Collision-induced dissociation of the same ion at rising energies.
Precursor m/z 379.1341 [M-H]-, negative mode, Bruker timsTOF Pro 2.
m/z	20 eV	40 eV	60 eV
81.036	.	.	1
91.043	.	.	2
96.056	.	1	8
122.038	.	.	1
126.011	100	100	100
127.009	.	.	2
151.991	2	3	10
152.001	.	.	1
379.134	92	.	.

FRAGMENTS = 151.991 C7H3ClNO-, 126.011 C6H5ClN-
FORMULA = C21H21ClN4O
SMILES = Cc1cnn(C2CCCc3ccccc32)c1NC(=O)Cc1ccc(Cl)cn1
